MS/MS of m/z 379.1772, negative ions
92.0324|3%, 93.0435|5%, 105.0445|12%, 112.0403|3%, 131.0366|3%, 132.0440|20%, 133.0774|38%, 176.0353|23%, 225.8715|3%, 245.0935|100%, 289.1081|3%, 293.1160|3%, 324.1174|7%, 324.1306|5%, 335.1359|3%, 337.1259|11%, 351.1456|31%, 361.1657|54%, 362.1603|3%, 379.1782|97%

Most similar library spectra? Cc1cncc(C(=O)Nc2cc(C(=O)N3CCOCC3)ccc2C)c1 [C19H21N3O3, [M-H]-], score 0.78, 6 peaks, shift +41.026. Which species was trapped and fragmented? [M-H]-. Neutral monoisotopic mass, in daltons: 380.1848. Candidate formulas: C21H24N4O3 (-1.0 ppm), C15H26F2N4O5 (-7.0 ppm), C21H24F4N2 (-8.1 ppm), C16H24N6O5 (+9.6 ppm); 70 CHNOPSFCl formulas within 10 ppm. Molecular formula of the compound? C21H24N4O3. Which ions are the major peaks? 361.1657 C21H21N4O2-, 351.1456 C19H19N4O3-, 245.0935 C13H13N2O3-, 133.0774 C8H9N2-, 132.0440 C8H6NO-. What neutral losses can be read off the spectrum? H2O (water) to 361.1657; C2H4 (ethylene) to 351.1456. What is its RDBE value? 12. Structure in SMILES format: C(=O)(Nc1cc(C(=O)N2CCOCC2)ccc1C)c1ccc(NC2CC2)nc1. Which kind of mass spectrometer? Bruker timsTOF Pro 2. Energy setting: 40 eV. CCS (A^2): 213.7.
